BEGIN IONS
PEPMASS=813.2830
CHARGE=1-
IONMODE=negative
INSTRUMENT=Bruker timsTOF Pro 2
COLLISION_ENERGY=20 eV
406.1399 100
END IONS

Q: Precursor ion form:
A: [2M-H]-
Q: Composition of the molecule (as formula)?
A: C20H20F3N3O3
